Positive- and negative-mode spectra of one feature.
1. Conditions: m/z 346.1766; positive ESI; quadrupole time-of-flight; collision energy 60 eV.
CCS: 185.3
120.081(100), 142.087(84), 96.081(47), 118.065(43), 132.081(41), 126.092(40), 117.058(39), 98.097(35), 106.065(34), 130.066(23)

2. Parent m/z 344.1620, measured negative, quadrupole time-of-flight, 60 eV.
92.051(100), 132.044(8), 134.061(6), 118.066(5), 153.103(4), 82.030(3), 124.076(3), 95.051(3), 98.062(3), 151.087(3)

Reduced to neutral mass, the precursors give 345.1693 from 346.1766 as [M+H]+, 345.1693 from 344.1620 as [M-H]-.
1. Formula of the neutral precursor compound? C18H23N3O4
2. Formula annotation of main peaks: from the [M+H]+ precursor, 142.087 C7H12NO2+; 132.081 C9H10N+; 120.081 C8H10N+; 118.065 C8H8N+; 96.081 C6H10N+
3. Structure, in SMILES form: O=C(O)CN1CCCCC(N2CCN(c3ccccc3)C(=O)C2)C1=O
